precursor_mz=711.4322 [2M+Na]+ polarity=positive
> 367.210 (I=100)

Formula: C19H28N4O2
Fragments: 367.210 C19H28N4NaO2+
Instrument: Bruker timsTOF Pro 2
Collision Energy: 20 eV
Ccs: 259.8
